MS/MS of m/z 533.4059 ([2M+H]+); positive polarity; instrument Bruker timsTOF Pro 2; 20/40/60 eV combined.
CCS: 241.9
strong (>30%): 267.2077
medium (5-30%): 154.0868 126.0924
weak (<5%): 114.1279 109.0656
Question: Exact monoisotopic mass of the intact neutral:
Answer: 266.1994
Question: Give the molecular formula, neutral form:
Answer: C15H26N2O2
Question: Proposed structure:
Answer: N1CC2CCOCC2(C(=O)N2CCC(C)(C)CC2)C1
